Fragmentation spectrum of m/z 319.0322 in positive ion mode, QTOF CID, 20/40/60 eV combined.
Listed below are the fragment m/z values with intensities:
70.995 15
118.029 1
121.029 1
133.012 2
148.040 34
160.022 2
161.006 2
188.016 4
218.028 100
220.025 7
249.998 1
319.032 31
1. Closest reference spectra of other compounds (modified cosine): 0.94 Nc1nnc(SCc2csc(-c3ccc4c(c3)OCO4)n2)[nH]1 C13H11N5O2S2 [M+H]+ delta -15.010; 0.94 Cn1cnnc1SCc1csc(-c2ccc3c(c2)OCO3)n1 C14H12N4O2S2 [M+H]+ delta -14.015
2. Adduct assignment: [M+H]+
3. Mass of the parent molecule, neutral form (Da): 318.0245
4. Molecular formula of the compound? C13H10N4O2S2
5. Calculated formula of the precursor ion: C13H11N4O2S2+
6. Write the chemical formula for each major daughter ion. 218.028 C11H8NO2S+, 188.016 C10H6NOS+
7. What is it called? 3-({[2-(1,3-dioxaindan-5-yl)-1,3-thiazol-4-yl]methyl}sulfanyl)-4H-1,2,4-triazole
8. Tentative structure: c1(SCc2csc(-c3ccc4c(c3)OCO4)n2)nnc[nH]1
